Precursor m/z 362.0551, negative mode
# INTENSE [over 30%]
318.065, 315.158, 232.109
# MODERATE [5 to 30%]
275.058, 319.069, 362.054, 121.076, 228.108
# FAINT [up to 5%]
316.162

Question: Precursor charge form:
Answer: [M-H]-
Question: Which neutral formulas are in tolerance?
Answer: C13H17NO9S (-0.1 ppm), C16H14ClN3O5 (+0.5 ppm), C11H11F6N3O4 (-8.3 ppm); 126 CHNOPSFCl formulas within 10 ppm
Question: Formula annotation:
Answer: C16H14ClN3O5
Question: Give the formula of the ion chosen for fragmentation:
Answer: C16H13ClN3O5-
Question: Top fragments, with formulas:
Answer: 318.065 C15H13ClN3O3-, 275.058 C14H12ClN2O2-
Question: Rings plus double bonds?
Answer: 11
Question: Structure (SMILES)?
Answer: O=C(O)c1ccc(CNC(=O)c2cc(N3CCNC3=O)ccc2Cl)o1
Question: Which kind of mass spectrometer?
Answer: Bruker timsTOF Pro 2
Question: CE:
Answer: stepped 20/40/60 eV
Question: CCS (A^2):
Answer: 200.7
